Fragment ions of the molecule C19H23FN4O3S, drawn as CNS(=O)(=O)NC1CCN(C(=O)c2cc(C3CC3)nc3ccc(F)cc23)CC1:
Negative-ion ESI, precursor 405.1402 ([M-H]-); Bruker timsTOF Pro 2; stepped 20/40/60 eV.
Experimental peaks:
78.9721[7] = HNO2S-
79.9831[4] = H2NO2S-
92.9918[4]
109.0086[33]
117.9964[2] = C3H4NO2S-
135.0172[2]
166.0667[27] = C12H8N-
186.0723[41] = C12H9FN-
255.0931[3]
256.0843[2]
312.1585[6]
405.1405[100] = C19H22FN4O3S-
CCS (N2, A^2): 208.8
